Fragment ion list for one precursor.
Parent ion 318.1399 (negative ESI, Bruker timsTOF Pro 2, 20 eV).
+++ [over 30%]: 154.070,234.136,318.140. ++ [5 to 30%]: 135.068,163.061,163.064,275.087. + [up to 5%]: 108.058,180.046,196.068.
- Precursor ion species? [M-H]-
- What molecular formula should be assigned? C15H21N5OS
- Annotated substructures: urea, thiophene
- Proposed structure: CC(C)C(NC(=O)NCc1nnc2n1CCC2)c1cccs1
